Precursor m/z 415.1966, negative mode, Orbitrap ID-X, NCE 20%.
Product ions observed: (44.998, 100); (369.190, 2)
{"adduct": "[M+HCOO]-", "formula": "C18H25F3N4O", "smiles": "O=C(NCc1ccnc(N2CCCC2)c1)NC1CCC(C(F)(F)F)CC1"}
